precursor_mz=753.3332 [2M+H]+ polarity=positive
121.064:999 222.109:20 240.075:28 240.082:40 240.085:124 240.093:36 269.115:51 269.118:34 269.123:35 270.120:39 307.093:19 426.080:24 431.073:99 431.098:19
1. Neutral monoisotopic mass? 376.1634
2. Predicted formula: C19H24N2O6
3. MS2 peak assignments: 269.115 C12H17N2O5+; 240.085 C11H14NO5+; 121.064 C8H9O+
4. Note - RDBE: 9
5. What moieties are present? carboxylic acid; amide; lactam; methoxy; benzene ring; morpholine
6. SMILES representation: COc1ccc(CN2CC(C(=O)N3CCOC(CC(=O)O)C3)CC2=O)cc1
7. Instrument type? Bruker timsTOF Pro 2
8. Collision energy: 60 eV
9. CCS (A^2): 266.9
